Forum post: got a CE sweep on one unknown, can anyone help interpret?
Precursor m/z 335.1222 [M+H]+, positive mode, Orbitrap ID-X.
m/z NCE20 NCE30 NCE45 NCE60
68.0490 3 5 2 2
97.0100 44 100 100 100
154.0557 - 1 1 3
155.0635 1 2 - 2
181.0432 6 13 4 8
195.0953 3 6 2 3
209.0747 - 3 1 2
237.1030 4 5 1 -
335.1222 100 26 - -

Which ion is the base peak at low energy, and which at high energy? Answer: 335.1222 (C17H20FN2O2S+) and 97.0100 (C5H5S+), respectively.
Question: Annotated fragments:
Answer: 181.0432 C8H9N2OS+; 97.0100 C5H5S+
Question: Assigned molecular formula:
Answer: C17H19FN2O2S
Question: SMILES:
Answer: O=C(COc1ccc(F)cc1)NC1CCN(Cc2ccsc2)C1
